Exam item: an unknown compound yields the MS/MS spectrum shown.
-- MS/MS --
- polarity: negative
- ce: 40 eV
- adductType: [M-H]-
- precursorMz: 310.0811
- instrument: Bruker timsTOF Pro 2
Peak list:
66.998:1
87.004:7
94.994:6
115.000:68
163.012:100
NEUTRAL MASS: 311.0882
PRECURSOR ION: C14H11F3N3O2-
FRAGMENTS: 163.012 C5H2F3N2O-
FORMULA: C14H12F3N3O2
RDBE: 9
GROUPS: amide, benzene ring, trifluoromethyl
SMILES: O=C(CCn1nc(C(F)(F)F)ccc1=O)Nc1ccccc1
NAME: 3-[6-oxo-3-(trifluoromethyl)-1,6-dihydropyridazin-1-yl]-N-phenylpropanamide
